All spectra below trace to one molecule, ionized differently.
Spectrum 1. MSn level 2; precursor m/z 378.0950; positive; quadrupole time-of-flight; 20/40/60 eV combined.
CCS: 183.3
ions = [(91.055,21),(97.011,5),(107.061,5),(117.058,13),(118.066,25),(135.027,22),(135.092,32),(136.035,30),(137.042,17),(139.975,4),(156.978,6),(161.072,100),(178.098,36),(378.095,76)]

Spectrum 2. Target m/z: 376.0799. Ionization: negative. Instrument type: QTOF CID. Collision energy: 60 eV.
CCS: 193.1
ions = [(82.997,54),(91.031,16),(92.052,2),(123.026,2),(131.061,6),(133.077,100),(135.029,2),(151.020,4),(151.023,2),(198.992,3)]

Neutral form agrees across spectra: 377.0877 from 378.0950 as [M+H]+; 377.0872 from 376.0799 as [M-H]-.
Q: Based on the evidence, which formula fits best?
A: C17H19N3O3S2
Q: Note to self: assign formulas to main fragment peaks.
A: from the [M+H]+ precursor, 178.098 C9H12N3O+, 161.072 C9H9N2O+, 136.035 C8H8S+, 135.092 C8H11N2+, 118.066 C8H8N+
Q: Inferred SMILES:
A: CC1CC(NC(=O)Nc2cccc(C3CC3)n2)c2ccsc2S1(=O)=O
